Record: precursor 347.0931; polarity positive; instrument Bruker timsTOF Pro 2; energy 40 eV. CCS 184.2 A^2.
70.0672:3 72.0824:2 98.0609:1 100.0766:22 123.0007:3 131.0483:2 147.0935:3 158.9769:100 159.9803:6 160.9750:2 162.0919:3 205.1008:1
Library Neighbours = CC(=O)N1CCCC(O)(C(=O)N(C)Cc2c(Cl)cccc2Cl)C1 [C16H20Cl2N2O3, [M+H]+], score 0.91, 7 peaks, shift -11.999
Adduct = [M+H]+
Formula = C15H20Cl2N2O3
Fragments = 158.9769 C7H5Cl2+, 100.0766 C5H10NO+
Smiles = CN1CCOC(C(=O)N(CCO)Cc2ccc(Cl)c(Cl)c2)C1
